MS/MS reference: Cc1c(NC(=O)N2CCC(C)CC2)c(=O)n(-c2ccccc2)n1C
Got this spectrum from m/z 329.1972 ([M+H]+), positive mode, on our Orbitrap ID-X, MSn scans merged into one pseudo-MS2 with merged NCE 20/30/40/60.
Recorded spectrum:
<pre>
230.0925;100 C12H12N3O2+
56.0494;81 C3H6N+
100.1119;16 C6H14N+
83.0602;12 C4H7N2+
132.0443;8
202.0975;8 C11H12N3O+
329.1972;7 C18H25N4O2+
111.0551;7 C5H7N2O+
</pre>
